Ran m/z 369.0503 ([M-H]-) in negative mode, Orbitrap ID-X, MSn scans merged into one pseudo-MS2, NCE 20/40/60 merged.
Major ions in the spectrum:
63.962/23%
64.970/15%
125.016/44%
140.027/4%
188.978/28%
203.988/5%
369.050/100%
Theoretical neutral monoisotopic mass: 370.0576. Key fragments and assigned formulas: 203.988 C7H7ClNO2S-; 188.978 C7H6ClO2S-; 125.016 C7H6Cl-; 64.970 HO2S-; 63.962 O2S-. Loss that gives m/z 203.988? C9H11NS. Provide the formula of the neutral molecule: C16H19ClN2O2S2. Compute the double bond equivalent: 8. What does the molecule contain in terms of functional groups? tertiary amine, sulfonamide, benzene ring, pyrrolidine, thiophene, aryl chloride. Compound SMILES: Cc1ccc(Cl)cc1S(=O)(=O)NC1CCN(Cc2ccsc2)C1.
